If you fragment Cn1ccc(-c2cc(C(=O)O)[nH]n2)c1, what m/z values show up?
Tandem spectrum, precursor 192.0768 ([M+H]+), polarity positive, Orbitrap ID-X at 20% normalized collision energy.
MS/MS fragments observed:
Dominant [30-100%]:
192.0766 [C9H10N3O2+]
Intermediate [5-30%]:
118.0650, 174.0662 [C9H8N3O+]
